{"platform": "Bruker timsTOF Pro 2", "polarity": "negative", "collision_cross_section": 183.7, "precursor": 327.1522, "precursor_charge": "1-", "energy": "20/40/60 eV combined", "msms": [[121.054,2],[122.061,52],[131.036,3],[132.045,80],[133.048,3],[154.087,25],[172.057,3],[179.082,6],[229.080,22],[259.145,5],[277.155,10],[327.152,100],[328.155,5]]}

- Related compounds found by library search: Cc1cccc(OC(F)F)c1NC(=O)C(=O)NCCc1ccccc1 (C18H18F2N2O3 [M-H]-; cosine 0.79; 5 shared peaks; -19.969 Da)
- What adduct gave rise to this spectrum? [M-H]-
- Formula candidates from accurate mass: C14H24F4N2S (-0.5 ppm), C16H22F2N2O3 (-1.1 ppm), C10H23F2N6O2P (+2.0 ppm), C12H18F2N8O (+7.0 ppm), C17H20F4N2 (+9.8 ppm); 43 CHNOPSFCl formulas within 10 ppm
- Write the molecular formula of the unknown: C16H22F2N2O3
- Interpreted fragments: 154.087 C8H12NO2-; 132.045 C8H6NO-; 122.061 C7H8NO-
- Functional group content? amide; benzene ring
- Structure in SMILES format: Cc1cccc(OC(F)F)c1NC(=O)CNC(=O)CC(C)(C)C
